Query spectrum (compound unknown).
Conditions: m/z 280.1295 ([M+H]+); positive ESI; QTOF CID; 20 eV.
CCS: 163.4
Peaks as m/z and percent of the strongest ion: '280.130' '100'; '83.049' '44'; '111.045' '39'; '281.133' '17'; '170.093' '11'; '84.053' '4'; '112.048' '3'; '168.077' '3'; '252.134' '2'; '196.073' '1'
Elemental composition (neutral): C13H17N3O4. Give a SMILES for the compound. O=C(N1CCC(c2n[nH]c(=O)o2)CC1)C12CC(CO1)C2.
